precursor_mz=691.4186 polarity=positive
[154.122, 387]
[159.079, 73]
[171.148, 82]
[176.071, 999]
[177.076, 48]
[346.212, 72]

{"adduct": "[2M+H]+", "neutral_mass": "345.2052", "formula": "C19H27N3O3", "groups": "amide; lactam; primary amine; benzene ring", "smiles": "CC(NC(=O)CC1(CN)CCCCC1)c1ccc2c(c1)NC(=O)CO2", "instrument": "Bruker timsTOF Pro 2", "collision_energy": "60 eV", "ccs": "253.0"}
